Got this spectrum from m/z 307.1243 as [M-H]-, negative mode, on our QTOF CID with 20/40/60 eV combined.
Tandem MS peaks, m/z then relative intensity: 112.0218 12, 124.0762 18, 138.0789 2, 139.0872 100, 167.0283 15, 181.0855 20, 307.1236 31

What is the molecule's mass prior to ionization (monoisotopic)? 308.1307. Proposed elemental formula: C14H20N4O2S. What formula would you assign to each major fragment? 181.0855 C8H11N3O2-; 167.0283 C7H7N2OS-; 139.0872 C7H11N2O-; 124.0762 C7H10NO-; 112.0218 C5H6NS-. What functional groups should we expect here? urea, thiazole. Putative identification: 1-(5-tert-butyl-1,2-oxazol-3-yl)-3-[(4,5-dimethyl-1,3-thiazol-2-yl)methyl]urea. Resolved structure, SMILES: Cc1nc(CNC(=O)Nc2cc(C(C)(C)C)on2)sc1C.
